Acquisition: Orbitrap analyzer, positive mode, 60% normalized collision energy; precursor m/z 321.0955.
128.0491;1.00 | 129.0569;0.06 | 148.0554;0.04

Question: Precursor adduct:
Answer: [M+H]+
Question: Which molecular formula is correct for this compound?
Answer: C15H11F3N4O
Question: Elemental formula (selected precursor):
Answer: C15H12F3N4O+
Question: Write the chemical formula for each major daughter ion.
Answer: 128.0491 C9H6N+
Question: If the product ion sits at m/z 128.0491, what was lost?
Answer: C6H6F3N3O
Question: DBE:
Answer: 11
Question: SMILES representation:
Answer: Cn1cc(NC(=O)c2ccc3ncccc3c2)c(C(F)(F)F)n1
